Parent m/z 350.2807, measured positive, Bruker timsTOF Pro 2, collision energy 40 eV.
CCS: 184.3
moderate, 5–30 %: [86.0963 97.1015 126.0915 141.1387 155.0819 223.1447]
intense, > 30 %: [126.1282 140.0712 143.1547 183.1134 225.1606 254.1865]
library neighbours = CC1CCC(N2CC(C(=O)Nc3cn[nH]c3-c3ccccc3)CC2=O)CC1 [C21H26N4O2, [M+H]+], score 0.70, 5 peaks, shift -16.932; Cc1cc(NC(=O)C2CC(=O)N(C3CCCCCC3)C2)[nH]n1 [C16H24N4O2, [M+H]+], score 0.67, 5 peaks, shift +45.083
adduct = [M+H]+
candidate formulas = C20H35N3O2 (+1.4 ppm), C15H36ClN7 (+3.9 ppm), C15H33F2N7 (-9.0 ppm); 11 CHNOPSFCl formulas within 10 ppm
formula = C20H35N3O2
fragments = 254.1865 C13H24N3O2+, 225.1606 C12H21N2O2+, 183.1134 C9H15N2O2+, 140.0712 C7H10NO2+, 126.1282 C8H16N+
smiles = CCC1CN(C)CCCN1C(=O)C1CC(=O)N(C2CCCCCC2)C1
